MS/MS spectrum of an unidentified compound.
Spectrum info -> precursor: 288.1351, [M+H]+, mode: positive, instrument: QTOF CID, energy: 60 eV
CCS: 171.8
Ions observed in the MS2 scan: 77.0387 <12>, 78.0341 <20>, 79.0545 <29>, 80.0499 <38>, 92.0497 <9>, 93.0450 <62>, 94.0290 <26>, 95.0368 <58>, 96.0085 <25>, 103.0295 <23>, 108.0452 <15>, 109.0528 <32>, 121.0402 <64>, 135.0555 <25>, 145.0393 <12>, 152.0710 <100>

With [M+H]+ as the ion type, we get M = 288.1351 - 1.0073 = 287.1278.
The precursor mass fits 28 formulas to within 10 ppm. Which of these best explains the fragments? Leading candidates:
C15H17N3O3 +2.9 ppm, 100%
C9H18N7O2P +6.5 ppm, 100%
C8H14FN9O2 +8.3 ppm, 100%
Tie-break: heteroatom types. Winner C15H17N3O3 (+2.9 ppm, RDBE 9); runner-up C9H18N7O2P needs more element kinds.
Fragment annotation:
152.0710 C8H10NO2+, loss of C7H8N2O
121.0402 C6H5N2O+, loss of C9H13NO2
109.0528 C6H7NO+, loss of C9H11N2O2
95.0368 C5H5NO+, loss of C10H13N2O2
94.0290 C5H4NO+, loss of C10H14N2O2
93.0450 C5H5N2+, loss of C10H13NO3
80.0499 C5H6N+, loss of C10H12N2O3
Structural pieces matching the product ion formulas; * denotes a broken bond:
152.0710 *C(=O)c1cc(C(C)(C)C)on1
95.0368 *Oc1ncccc1*
94.0290 *Oc1ncccc1*
80.0499 *c1cccnc1*
On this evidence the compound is 5-tert-butyl-3-{1H,2H,3H-pyrido[2,3-b][1,4]oxazine-1-carbonyl}-1,2-oxazole (C15H17N3O3), SMILES O1CCN(C(=O)c2cc(C(C)(C)C)on2)c2cccnc21.
